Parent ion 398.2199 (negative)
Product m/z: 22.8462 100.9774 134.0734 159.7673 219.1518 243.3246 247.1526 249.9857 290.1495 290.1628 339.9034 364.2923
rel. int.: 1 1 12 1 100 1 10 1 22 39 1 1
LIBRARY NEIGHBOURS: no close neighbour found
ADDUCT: [M-H]-
NEUTRAL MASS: 399.2270
FORMULA: C21H29N5O3
FRAGMENTS: 290.1628 C14H20N5O2-; 134.0734 C7H8N3-
SMILES: CC(C)(C)C(=O)N1CCC(c2n[nH]c(CNC(=O)OCc3ccccc3)n2)CC1
NAME: benzyl N-({3-[1-(2,2-dimethylpropanoyl)piperidin-4-yl]-1H-1,2,4-triazol-5-yl}methyl)carbamate
INSTRUMENT: Bruker timsTOF Pro 2
COLLISION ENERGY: 40 eV
CCS: 232.1
